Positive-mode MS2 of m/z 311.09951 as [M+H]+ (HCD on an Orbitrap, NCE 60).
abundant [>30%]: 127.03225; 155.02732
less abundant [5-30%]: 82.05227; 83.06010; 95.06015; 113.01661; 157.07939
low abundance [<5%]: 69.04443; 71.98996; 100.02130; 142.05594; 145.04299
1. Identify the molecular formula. C13H18N4OS2
2. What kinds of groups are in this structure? amide; thioether; imidazole; thiazole
3. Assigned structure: C(Sc1nccn1C)C(=O)Nc1nc(C(C)(C)C)cs1
4. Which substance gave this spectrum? N-(4-tert-butyl-1,3-thiazol-2-yl)-2-[(1-methyl-1H-imidazol-2-yl)sulfanyl]acetamide
